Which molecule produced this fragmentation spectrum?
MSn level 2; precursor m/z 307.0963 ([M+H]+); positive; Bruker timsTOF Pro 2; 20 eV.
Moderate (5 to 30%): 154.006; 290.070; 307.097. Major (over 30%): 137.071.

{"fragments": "290.070 C14H13ClN3O2+; 154.006 C7H5ClNO+; 137.071 C7H9N2O+", "neutral_losses": "H3N (ammonia) to 290.070", "formula": "C14H15ClN4O2", "rdbe": "9", "smiles": "c1(NC(=O)c2cc(CCC)n[nH]2)ccc(Cl)c(C(N)=O)c1"}
